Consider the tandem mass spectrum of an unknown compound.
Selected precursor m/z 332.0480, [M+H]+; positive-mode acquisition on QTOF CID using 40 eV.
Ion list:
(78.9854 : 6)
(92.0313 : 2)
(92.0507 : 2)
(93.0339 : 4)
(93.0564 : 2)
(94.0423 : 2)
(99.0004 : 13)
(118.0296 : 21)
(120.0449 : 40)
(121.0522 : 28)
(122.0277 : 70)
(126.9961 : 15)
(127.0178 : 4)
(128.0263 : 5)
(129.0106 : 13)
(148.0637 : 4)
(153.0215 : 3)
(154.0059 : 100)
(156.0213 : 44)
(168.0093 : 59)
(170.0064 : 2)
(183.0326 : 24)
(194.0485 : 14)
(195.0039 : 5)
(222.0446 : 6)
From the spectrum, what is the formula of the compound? C12H14ClN3O4S
Output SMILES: COc1c(Cl)cccc1-c1noc(C(C)NS(C)(=O)=O)n1
